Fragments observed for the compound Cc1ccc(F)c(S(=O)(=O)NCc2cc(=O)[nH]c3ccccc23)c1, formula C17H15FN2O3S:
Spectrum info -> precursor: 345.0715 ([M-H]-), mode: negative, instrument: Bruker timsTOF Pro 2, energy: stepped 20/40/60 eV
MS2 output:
+++ [> 30 %]: 345.0712
++ [5–30 %]: 325.0648	188.0187	169.0410	155.0174	144.0457	116.0506	109.0461
Ion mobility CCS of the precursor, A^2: 174.3
